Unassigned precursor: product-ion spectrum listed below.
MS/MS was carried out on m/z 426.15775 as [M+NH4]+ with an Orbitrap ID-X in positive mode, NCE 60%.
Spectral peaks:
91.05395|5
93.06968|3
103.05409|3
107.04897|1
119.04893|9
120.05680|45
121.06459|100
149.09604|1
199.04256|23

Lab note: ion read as [M+NH4]+, so M = 426.15775 - 18.0338 = 408.1239 Da.
98 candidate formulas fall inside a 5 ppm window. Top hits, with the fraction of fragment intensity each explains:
C20H24O7S -0.9 ppm, 100%
C21H17FN4O4 +1.3 ppm, 100%
C18H18F2N4O5 -1.5 ppm, 100%
Rather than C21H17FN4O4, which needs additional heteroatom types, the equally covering C20H24O7S is selected (-0.9 ppm, RDBE 9).
Fragment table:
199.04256 C9H11O3S+, loss of C11H17NO4
121.06459 C8H9O+, loss of C12H19NO6S
120.05680 C8H8O+, loss of C12H20NO6S
119.04893 C8H7O+, loss of C12H21NO6S
91.05395 C7H7+, loss of C13H21NO7S; benzyl/tropylium
Substructure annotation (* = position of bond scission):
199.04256 *CCc1ccc(OS(C)(=O)=O)cc1
Ontology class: Phenylpropanoids and polyketides > Phenylpropanoic acids
The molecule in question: Tesaglitazar (C20H24O7S), SMILES C(c1ccc(OCCc2ccc(OS(C)(=O)=O)cc2)cc1)C(OCC)C(=O)O.
